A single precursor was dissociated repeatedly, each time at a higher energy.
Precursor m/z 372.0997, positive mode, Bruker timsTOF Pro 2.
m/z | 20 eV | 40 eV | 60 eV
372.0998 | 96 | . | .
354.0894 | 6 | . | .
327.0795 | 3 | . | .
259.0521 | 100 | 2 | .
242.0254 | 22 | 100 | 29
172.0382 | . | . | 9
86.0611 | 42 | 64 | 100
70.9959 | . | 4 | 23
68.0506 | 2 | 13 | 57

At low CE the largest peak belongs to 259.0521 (C11H10F3N2S+); by high CE, 86.0611 (C4H8NO+) is largest.
{"adduct": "[M+H]+", "fragments": "259.0521 C11H10F3N2S+, 242.0254 C11H7F3NS+, 86.0611 C4H8NO+, 68.0506 C4H6N+", "formula": "C16H16F3N3O2S", "smiles": "O=C(NCc1csc(-c2ccc(C(F)(F)F)cc2)n1)C1CC(O)CN1"}
